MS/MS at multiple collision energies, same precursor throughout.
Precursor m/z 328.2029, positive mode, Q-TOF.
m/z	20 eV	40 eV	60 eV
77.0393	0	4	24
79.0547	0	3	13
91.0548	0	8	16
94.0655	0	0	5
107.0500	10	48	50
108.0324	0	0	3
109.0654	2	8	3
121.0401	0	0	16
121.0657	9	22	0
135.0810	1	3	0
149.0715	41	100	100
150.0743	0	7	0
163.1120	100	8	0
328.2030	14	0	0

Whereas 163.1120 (C11H15O+) is the most intense fragment under gentle conditions, 149.0715 (C8H9N2O+) prevails under harsh ones.
1. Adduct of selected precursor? [M+H]+
2. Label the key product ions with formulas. 163.1120 C11H15O+, 149.0715 C8H9N2O+, 121.0657 C8H9O+, 121.0401 C6H5N2O+, 107.0500 C7H7O+, 91.0548 C7H7+, 79.0547 C6H7+, 77.0393 C6H5+
3. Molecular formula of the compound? C19H25N3O2
4. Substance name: N-{[2-(2-methylpropoxy)phenyl]methyl}-4H,5H,6H,7H-pyrazolo[1,5-a]pyridine-3-carboxamide
5. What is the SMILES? CC(C)COc1ccccc1CNC(=O)c1cnn2c1CCCC2
